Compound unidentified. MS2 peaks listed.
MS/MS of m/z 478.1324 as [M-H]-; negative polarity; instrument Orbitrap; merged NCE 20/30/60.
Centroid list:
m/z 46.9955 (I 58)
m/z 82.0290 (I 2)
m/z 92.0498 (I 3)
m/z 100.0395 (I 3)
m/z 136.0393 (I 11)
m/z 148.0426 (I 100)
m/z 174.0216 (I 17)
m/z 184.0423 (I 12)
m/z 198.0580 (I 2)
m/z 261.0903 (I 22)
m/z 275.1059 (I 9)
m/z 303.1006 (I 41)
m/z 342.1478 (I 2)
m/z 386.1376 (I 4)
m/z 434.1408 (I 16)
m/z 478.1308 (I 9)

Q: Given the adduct [M-H]-, what is the neutral mass? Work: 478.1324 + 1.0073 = 479.1397 Da.
Mass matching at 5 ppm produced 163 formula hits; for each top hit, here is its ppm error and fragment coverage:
C14H25F4N7O3S2 +0.1 ppm, 100%
C16H23F2N7O6S -0.4 ppm, 100%
C21H26ClN5O4S +0.6 ppm, 100%
C20H26N5O5PS +0.9 ppm, 100%
C26H25NO6S -1.2 ppm, 100%
Rather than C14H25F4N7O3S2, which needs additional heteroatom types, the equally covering C26H25NO6S is selected (-1.2 ppm, RDBE 15).
Sub-formulas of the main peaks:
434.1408 C25H24NO4S-, loss of carbon dioxide (CO2)
386.1376 C24H20NO4-, loss of C2H4O2S
303.1006 C20H15O3-, loss of C6H9NO3S
275.1059 C19H15O2-, loss of C7H9NO4S
261.0903 C18H13O2-, loss of C8H11NO4S
174.0216 C6H8NO3S-, loss of C20H16O3
148.0426 C5H10NO2S-, loss of C21H14O4
46.9955 CH3S-, loss of C25H21NO6
Substructure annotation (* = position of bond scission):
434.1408 *C(CCSC)NC(=O)Cc1c(C)c2cc3c(-c4ccc(C)cc4)coc3cc2oc1=O
386.1376 *CCC(*)NC(=O)Cc1c(C)c2cc3c(-c4ccc(C)cc4)coc3cc2oc1=O
303.1006 *Cc1c(C)c2cc3c(-c4ccc(C)cc4)coc3cc2oc1=O
174.0216 *C(=O)NC(CCSC)C(=O)O
Conclusion: EiM07-29218, C26H25NO6S, CSCCC(NC(=O)Cc1c(C)c2cc3c(-c4ccc(C)cc4)coc3cc2oc1=O)C(=O)O.
Compound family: Organoheterocyclic compounds > Benzofurans
